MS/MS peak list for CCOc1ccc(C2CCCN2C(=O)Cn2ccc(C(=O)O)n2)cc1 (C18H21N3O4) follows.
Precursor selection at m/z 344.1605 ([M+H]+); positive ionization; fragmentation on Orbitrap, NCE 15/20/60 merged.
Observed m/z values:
344.1604	5	C18H22N3O4+
326.1502	4	C18H20N3O3+
222.0876	100	C10H12N3O3+
204.0770	4	C10H10N3O2+
175.1119	17	C12H15O+
147.0804	15	C10H11O+
132.0569	4	C9H8O+
125.0346	5	C5H5N2O2+
119.0854	6	C9H11+
109.0396	3	C5H5N2O+
107.0490	12	C7H7O+
95.0239	8	C4H3N2O+
91.0541	9	C7H7+
82.0650	10	C5H8N+
70.0650	9	C4H8N+
68.0494	3	C4H6N+
